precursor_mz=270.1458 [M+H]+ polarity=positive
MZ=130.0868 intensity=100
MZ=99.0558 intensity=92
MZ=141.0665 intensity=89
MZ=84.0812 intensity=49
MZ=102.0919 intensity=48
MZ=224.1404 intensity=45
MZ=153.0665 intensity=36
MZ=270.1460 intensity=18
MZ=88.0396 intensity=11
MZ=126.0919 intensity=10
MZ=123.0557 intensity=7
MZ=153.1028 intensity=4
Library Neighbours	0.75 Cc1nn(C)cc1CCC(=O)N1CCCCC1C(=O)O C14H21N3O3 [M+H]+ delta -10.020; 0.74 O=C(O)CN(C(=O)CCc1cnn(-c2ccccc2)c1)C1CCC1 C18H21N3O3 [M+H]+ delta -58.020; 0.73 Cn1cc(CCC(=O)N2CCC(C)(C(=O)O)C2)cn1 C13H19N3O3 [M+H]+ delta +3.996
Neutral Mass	269.1376
Formula	C12H19N3O4
Smiles	N(CCC(=O)Nc1cc(C)on1)C(CCC)C(=O)O
Name	2-({2-[(5-methyl-1,2-oxazol-3-yl)carbamoyl]ethyl}amino)pentanoic acid
Instrument	Bruker timsTOF Pro 2
Collision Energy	stepped 20/40/60 eV
Ccs	165.8
